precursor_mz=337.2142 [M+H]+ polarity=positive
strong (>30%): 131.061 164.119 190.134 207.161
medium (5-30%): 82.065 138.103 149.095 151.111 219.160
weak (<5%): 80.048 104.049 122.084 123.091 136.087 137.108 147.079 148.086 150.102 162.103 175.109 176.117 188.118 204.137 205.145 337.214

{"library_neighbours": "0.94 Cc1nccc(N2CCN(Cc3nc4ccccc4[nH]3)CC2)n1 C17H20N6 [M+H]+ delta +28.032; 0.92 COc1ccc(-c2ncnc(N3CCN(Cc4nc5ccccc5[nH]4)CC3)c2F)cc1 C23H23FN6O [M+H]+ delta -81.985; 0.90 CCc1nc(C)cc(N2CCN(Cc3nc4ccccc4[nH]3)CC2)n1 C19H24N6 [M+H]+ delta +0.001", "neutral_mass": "336.2062", "candidate_formulas": "C17H33ClO4 (+0.6 ppm), C19H24N6 (+2.0 ppm), C23H28O2 (-6.0 ppm); 25 CHNOPSFCl formulas within 10 ppm", "formula": "C19H24N6", "precursor_ion": "C19H25N6+", "rdbe": "11", "smiles": "CC(C)c1cc(N2CCN(Cc3nc4ccccc4[nH]3)CC2)ncn1", "instrument": "Bruker timsTOF Pro 2", "collision_energy": "40 eV", "ccs": "190.7"}
